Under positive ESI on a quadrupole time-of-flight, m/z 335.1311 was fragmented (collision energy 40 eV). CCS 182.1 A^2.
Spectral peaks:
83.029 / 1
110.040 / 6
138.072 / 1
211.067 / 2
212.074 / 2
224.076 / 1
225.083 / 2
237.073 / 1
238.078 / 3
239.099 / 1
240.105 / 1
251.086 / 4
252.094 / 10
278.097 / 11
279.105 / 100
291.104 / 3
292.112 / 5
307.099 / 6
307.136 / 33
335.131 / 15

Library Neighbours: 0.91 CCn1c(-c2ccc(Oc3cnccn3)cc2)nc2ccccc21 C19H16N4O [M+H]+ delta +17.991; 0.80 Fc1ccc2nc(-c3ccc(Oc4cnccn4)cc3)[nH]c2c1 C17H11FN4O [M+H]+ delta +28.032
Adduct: [M+H]+
Candidate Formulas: C19H15FN4O (+2.5 ppm), C8H24Cl2N8S (+5.0 ppm), C10H18F4N4O4 (-7.8 ppm), C13H20ClFN4O3 (+9.1 ppm); 68 CHNOPSFCl formulas within 10 ppm
Formula: C19H15FN4O
Fragments: 307.136 C18H16FN4+; 307.099 C17H12FN4O+; 291.104 C17H12FN4+; 279.105 C16H12FN4+
Neutral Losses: CO (carbon monoxide) to 307.136, C2H4 (ethylene) to 307.099
Smiles: CCn1c(-c2ccc(Oc3cnccn3)cc2)nc2ccc(F)cc21
